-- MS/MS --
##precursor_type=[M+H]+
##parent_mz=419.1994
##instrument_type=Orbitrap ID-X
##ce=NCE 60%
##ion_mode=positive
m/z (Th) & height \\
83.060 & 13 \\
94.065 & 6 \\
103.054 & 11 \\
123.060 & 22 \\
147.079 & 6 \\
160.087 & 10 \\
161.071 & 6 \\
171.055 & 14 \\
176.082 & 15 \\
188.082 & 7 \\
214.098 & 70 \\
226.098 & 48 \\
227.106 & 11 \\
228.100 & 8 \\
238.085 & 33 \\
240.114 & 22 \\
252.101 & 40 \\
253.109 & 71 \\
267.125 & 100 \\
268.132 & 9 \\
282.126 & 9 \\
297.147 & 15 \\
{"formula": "C23H23FN6O", "smiles": "COc1nc(-c2cc(C)c(NC(C)c3ccc(F)cc3)nn2)ccc1-n1cnc(C)c1"}
